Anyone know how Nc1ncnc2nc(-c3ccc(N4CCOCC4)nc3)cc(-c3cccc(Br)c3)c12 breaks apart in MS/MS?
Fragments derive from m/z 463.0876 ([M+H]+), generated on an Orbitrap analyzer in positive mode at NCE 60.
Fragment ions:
> 30 %: m/z 282.1021; 283.0985 [C18H11N4+]; 295.0976; 309.1133; 339.1235; 392.0499 [C19H15BrN5+]; 402.0344 [C20H13BrN5+]; 436.0762; 446.0604 [C22H17BrN5O+]; 463.0866 [C22H20BrN6O+]
5–30 %: m/z 86.0597 [C4H8NO+]; 270.0897; 296.1058; 297.0772; 297.1135; 310.1195; 326.1394; 340.1312; 351.0234; 361.0075 [C18H10BrN4+]
